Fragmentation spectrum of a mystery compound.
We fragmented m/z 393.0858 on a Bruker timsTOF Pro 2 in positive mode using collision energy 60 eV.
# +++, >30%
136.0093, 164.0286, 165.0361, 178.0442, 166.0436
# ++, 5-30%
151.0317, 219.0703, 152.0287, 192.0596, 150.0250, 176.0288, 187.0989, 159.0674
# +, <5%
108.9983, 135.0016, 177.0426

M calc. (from [M+H]+): 393.0858 - 1.0073 = 392.0785 Da
Elemental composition C17H17FN4O2S2 (+2.1 ppm, RDBE 11), picked from 203 formulas within 10 ppm.
MS2 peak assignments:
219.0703 C10H11N4S+, loss of C7H7FO2S
166.0436 C7H8N3S+, loss of C10H10FNO2S
136.0093 C6H4N2S+, loss of C11H14FN2O2S
135.0016 C6H3N2S+, loss of C11H15FN2O2S
Substructure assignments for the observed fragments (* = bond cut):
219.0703 *N1CCN(c2ncnc3ccsc23)CC1
136.0093 *c1ncnc2ccsc12
135.0016 *c1ncnc2ccsc12
The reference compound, N1(c2ncnc3ccsc23)CCN(S(=O)(=O)c2cc(C)ccc2F)CC1, has the formula C17H17FN4O2S2.
